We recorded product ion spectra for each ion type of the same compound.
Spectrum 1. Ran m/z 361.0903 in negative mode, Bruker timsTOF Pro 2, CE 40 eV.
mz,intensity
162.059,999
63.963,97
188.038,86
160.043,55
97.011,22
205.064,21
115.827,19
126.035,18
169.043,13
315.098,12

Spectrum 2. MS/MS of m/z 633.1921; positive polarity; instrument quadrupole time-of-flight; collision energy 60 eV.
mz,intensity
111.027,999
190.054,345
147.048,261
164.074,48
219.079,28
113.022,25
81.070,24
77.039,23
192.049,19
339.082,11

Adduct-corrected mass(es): 316.0921 from 361.0903 as [M+HCOO]-, 316.0924 from 633.1921 as [2M+H]+.
Give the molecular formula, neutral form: C13H20N2O3S2
What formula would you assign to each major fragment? from the [2M+H]+ precursor, 190.054 C7H12NO3S+; 164.074 C6H14NO2S+; 147.048 C6H11O2S+; 111.027 C6H7S+
Which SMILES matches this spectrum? C1(CNC(=O)NCc2sccc2C)CCS(=O)(=O)CC1
